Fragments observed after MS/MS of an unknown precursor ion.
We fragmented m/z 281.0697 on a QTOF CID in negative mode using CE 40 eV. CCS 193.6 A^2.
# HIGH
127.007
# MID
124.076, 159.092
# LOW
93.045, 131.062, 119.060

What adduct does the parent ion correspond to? [M-H]-
Molecular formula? C13H15ClN2O3
Structure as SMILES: c1(NC2CC(O)C23CCC3)ncc(C(=O)O)cc1Cl
